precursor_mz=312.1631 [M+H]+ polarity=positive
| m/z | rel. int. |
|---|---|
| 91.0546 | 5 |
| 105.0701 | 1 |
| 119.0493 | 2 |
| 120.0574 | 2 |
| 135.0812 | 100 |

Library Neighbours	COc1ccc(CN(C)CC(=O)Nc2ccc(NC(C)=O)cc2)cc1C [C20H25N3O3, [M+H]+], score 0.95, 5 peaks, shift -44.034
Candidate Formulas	C16H25NO3S (+1.0 ppm), C17H18FN5 (+3.9 ppm), C10H26N5O2PS (+4.3 ppm), C16H22FNO4 (+8.2 ppm), C13H29NO3S2 (-9.8 ppm); 25 CHNOPSFCl formulas within 10 ppm
Formula	C16H25NO3S
Smiles	CC1(C)CCN(Cc2ccc(OC)c(C)c2)CCS1(=O)=O
Name	4-[(4-methoxy-3-methylphenyl)methyl]-7,7-dimethyl-1lambda6,4-thiazepane-1,1-dione
Instrument	Bruker timsTOF Pro 2
Collision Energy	40 eV
Ccs	174.1
